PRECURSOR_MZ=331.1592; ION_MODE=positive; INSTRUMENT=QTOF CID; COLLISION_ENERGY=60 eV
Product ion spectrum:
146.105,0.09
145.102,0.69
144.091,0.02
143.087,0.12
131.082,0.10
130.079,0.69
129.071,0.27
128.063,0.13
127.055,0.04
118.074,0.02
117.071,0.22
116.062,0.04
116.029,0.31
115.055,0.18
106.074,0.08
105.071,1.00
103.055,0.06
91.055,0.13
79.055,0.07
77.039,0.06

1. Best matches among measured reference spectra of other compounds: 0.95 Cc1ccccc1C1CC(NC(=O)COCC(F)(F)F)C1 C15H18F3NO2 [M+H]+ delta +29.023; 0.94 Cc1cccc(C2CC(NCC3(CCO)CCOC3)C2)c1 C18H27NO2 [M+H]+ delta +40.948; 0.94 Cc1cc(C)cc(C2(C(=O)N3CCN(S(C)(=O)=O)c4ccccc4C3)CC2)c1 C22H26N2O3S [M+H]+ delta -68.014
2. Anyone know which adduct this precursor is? [M+H]+
3. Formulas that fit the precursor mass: C17H22N4OS (+1.5 ppm), C10H23FN4O7 (-9.6 ppm), C17H27FOS2 (+9.7 ppm); 45 CHNOPSFCl formulas within 10 ppm
4. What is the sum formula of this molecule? C17H22N4OS
5. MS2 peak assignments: 145.102 C11H13+; 130.079 C10H10+; 129.071 C10H9+; 116.029 C3H6N3S+; 105.071 C8H9+
6. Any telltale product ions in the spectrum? 91.055 = benzyl/tropylium; 77.039 = phenyl
7. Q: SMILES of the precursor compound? n1nc(C)[nH]c1SCCC(=O)NC1c2cc(C)ccc2CC1C
8. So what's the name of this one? N-(2,6-dimethyl-2,3-dihydro-1H-inden-1-yl)-3-[(5-methyl-4H-1,2,4-triazol-3-yl)sulfanyl]propanamide
